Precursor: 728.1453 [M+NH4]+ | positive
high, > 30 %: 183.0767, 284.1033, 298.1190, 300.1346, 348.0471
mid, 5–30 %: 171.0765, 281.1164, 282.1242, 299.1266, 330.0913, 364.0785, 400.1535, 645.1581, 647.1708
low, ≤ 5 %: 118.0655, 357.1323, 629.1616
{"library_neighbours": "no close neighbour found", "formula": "C31H30N6O6S4", "class": "Organoheterocyclic compounds > Indoles and derivatives > Pyrroloindoles", "name": "Chetomin", "smiles": "CN1C(=O)C2(Cc3cn(C45CC67SSC(CO)(C(=O)N6C4Nc4ccccc45)N(C)C7=O)c4ccccc34)SSC1(CO)C(=O)N2C", "instrument": "Orbitrap ID-X", "collision_energy": "20% (normalized)"}
